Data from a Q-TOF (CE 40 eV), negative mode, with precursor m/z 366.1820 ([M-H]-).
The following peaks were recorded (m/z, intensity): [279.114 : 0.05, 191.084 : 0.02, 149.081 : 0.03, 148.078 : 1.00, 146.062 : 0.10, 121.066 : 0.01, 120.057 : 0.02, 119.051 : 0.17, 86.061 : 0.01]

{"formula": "C21H25N3O3", "smiles": "CN(C)C(=O)CC(NC(=O)N1CCc2ccc(O)cc2C1)c1ccccc1"}
